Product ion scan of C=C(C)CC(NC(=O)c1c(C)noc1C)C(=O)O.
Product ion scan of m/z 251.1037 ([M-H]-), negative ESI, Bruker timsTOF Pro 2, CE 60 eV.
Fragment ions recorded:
strong (>30%): 65.999 80.050 82.030 83.014 109.041
medium (5-30%): 81.022 96.045 110.026
